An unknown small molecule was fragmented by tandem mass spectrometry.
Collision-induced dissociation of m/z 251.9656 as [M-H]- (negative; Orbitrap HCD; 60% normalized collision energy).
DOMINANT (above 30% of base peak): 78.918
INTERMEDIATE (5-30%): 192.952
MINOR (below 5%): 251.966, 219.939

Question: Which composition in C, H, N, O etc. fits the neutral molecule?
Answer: C10H8BrNO2
Question: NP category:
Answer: Alkaloids / Tryptophan alkaloids / Simple indole alkaloids
Question: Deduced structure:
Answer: COC(=O)c1c[nH]c2cc(Br)ccc12
Question: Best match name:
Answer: Methyl 6-bromo-1H-indole-3-carboxylate
